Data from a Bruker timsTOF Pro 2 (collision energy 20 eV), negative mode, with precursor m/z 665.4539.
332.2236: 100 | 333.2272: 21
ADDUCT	[2M-H]-
FORMULA	C20H31NO3
FRAGMENTS	332.2236 C20H30NO3-
